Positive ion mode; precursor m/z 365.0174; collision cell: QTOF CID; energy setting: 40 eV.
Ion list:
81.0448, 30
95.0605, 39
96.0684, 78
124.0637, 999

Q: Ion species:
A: [M+H]+
Q: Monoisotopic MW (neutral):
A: 364.0096
Q: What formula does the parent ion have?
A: C13H12ClF2N2O4S+
Q: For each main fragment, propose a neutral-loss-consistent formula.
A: 124.0637 C6H8N2O+; 96.0684 C5H8N2+; 95.0605 C5H7N2+; 81.0448 C4H5N2+
Q: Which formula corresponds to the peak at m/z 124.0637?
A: C6H8N2O+
Q: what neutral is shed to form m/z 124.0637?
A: C7H4ClF2O3S
Q: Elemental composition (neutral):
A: C13H11ClF2N2O4S
Q: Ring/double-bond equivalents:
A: 8
Q: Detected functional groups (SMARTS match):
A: sulfonamide; benzene ring; pyridine; aryl chloride
Q: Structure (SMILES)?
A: Cn1cccc(NS(=O)(=O)c2ccc(OC(F)F)c(Cl)c2)c1=O
